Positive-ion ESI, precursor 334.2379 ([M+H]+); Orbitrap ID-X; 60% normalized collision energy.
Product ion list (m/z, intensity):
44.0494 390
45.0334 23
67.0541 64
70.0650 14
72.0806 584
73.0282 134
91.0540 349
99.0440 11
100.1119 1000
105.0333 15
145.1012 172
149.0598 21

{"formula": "C20H31NO3", "name": "carbetapentane", "smiles": "CCN(CC)CCOCCOC(=O)C1(c2ccccc2)CCCC1"}
